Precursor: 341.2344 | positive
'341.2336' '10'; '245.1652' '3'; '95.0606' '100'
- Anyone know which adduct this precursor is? [M+H]+
- Neutral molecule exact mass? 340.2263
- Formulas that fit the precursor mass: C17H29FN4O2 (-1.0 ppm), C12H30ClFN8 (+1.5 ppm), C20H28N4O (+2.4 ppm), C16H33FO6 (+3.0 ppm), C14H33ClN4O3 (+8.8 ppm); 20 CHNOPSFCl formulas within 10 ppm
- Predicted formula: C20H28N4O
- Double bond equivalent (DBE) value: 9
- Structure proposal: Cn1cc(CN2CCCN(C(=O)CCCc3ccccc3)CC2)cn1
- What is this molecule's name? 1-{4-[(1-methyl-1H-pyrazol-4-yl)methyl]-1,4-diazepan-1-yl}-4-phenylbutan-1-one
- Instrument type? Bruker timsTOF Pro 2
- Collision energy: 20/40/60 eV combined
- CCS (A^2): 179.9
